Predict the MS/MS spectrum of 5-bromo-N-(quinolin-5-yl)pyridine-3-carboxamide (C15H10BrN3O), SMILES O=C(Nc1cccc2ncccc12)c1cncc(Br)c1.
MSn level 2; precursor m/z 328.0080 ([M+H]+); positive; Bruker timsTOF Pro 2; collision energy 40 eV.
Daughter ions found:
117.058 161
144.069 999
146.060 519
155.945 148
171.055 28
183.940 131
328.009 236
